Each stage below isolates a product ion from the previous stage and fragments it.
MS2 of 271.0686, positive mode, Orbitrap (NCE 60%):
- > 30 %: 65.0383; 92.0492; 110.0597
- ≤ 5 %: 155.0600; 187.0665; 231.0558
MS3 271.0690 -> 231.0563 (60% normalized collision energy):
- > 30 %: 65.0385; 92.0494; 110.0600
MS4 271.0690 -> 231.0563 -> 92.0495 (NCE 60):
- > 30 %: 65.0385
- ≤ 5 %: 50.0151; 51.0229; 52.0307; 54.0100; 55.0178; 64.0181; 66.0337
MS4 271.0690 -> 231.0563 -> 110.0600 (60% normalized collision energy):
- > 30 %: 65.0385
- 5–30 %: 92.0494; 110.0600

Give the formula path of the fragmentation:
C12H10F3N2O2+ -(F2H2)-> C12H8FN2O2+ -(C6H2FNO2)-> C6H6N+
Adduct	[M+H]+
Formula	C12H9F3N2O2
Smiles	O=C(O)c1cn(Cc2ccccn2)cc1C(F)(F)F
